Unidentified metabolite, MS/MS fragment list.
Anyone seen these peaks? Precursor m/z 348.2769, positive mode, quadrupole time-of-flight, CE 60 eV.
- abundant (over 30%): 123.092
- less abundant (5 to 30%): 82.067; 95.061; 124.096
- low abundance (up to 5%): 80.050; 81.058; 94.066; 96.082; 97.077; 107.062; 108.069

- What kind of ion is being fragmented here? [M+H]+
- Identify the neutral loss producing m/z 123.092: C12H23N3O
- Anyone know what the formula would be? C19H33N5O
- Can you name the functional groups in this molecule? tertiary amine, urea, piperidine, pyrazole
- Structure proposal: CCc1nn(C)cc1CN1CCC(NC(=O)NC2CCCCC2)CC1
